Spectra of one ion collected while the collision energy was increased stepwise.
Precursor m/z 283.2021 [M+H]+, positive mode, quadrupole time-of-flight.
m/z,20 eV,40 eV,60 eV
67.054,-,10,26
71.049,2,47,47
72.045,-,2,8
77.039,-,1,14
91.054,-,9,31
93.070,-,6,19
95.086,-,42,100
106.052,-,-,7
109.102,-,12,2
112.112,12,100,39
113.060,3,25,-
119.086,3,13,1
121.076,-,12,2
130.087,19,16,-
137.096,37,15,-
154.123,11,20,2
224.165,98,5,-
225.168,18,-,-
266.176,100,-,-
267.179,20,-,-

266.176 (C15H24NO3+) rules the low-energy spectrum, and 95.086 (C7H11+) rules the high-energy one.
1. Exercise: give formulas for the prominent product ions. 266.176 C15H24NO3+; 224.165 C13H22NO2+; 154.123 C9H16NO+; 137.096 C9H13O+; 130.087 C6H12NO2+; 121.076 C7H9N2+; 119.086 C9H11+; 113.060 C6H9O2+
2. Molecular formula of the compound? C15H26N2O3
3. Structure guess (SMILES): NC(=O)CC(NC(=O)CC1CCCO1)C1CCCCC1
4. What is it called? 3-cyclohexyl-3-[2-(oxolan-2-yl)acetamido]propanamide
